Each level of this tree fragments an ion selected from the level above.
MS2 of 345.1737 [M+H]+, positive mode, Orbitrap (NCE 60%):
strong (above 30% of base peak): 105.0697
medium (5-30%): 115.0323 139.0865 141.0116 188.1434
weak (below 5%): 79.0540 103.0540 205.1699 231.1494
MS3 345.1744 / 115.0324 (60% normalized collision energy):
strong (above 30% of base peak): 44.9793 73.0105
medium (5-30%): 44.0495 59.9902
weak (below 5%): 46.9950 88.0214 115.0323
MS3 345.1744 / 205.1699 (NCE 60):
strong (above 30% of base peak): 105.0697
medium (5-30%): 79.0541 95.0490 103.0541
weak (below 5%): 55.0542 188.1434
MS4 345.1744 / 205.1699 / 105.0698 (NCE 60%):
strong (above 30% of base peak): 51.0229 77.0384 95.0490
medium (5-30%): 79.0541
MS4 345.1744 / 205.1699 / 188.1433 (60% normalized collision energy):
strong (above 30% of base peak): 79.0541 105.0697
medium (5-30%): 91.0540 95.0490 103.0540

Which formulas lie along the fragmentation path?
C18H25N4OS+, minus C14H18N2O gives C4H7N2S+
C18H25N4OS+, minus C5H4N2OS gives C13H21N2+, minus C5H12N2 gives C8H9+
C18H25N4OS+, minus C5H4N2OS gives C13H21N2+, minus H3N gives C13H18N+
Formula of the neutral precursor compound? C18H24N4OS
2D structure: Cc1cnc(NC(=O)NC2CCN(CCc3ccccc3)CC2)s1
